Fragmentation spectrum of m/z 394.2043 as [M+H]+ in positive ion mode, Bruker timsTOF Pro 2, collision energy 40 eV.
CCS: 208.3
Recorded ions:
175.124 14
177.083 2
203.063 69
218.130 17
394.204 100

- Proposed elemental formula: C22H24FN5O
- Any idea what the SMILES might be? Cc1cc(C(=O)NCC2CCN(c3ccncc3)CC2)nn1-c1ccc(F)cc1
